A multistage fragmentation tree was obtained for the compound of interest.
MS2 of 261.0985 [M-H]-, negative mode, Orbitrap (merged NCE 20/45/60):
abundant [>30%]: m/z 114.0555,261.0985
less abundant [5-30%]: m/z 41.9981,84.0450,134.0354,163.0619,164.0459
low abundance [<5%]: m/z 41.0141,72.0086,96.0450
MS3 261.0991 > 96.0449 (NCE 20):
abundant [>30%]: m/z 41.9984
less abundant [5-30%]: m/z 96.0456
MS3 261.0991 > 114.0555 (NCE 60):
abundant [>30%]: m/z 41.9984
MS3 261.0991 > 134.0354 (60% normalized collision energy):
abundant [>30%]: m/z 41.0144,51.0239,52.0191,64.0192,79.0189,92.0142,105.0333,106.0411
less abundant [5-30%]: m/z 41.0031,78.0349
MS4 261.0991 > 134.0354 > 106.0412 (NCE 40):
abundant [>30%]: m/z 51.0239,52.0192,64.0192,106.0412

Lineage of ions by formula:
C12H13N4O3- -(C7H7N3O2)-> C5H6NO-
C12H13N4O3- -(C7H5N3O)-> C5H8NO2-
C12H13N4O3- -(C6H9NO2)-> C6H4N3O- -(CO)-> C5H4N3-
Formula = C12H14N4O3
Smiles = O=C(NCc1nc(-c2ccco2)n[nH]1)C1CCCO1
